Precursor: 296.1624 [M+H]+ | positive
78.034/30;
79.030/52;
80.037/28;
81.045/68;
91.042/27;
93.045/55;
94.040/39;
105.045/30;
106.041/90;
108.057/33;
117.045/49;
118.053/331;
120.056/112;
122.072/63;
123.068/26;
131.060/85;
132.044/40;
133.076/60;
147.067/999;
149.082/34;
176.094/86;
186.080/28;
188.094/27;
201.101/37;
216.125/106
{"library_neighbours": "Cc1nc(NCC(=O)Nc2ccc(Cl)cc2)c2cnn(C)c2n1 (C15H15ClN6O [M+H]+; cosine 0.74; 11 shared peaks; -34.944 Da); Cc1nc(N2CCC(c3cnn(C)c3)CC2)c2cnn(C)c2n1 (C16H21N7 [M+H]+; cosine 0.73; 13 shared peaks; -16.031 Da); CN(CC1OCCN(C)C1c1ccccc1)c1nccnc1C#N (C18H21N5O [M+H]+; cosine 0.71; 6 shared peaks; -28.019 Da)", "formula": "C15H17N7", "precursor_ion": "C15H18N7+", "fragments": "216.125 C11H14N5+; 147.067 C7H7N4+; 120.056 C6H6N3+; 118.053 C7H6N2+; 106.041 C5H4N3+", "groups": "pyrrolidine; pyrazole; pyrimidine", "smiles": "c12cnn(C)c1nc(C)nc2N1CCCC1c1ncccn1", "instrument": "Bruker timsTOF Pro 2", "collision_energy": "60 eV", "ccs": "165.9"}
